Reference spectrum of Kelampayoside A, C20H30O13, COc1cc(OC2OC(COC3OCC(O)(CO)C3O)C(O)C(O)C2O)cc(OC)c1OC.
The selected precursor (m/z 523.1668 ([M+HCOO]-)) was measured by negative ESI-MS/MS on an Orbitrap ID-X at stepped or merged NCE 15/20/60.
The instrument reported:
mz	Intensity	ion
59.014	41	C2H3O2-
69.034	4	C4H5O-
71.014	30	C3H3O2-
73.029	6	C3H5O2-
83.014	2	C4H3O2-
85.029	4	C4H5O2-
89.024	15	C3H5O3-
97.029	6	C5H5O2-
99.009	5	C4H3O3-
101.024	4	C4H5O3-
115.040	4	C5H7O3-
125.024	11	C6H5O3-
131.035	5	C5H7O4-
149.046	8	C5H9O5-
153.019	15	C7H5O4-
168.043	15	C8H8O4-
191.056	6	C7H11O6-
233.066	13	C9H13O7-
293.086	100	C11H17O9-
477.159	23	C20H29O13-
